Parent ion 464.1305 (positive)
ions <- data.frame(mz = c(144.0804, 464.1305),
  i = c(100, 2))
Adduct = [M+H]+
Formula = C21H25N3O5S2
Smiles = COc1ccc(N2CCCCS2(=O)=O)cc1S(=O)(=O)NCCc1c[nH]c2ccccc12
Instrument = Orbitrap ID-X
Collision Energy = NCE 20%
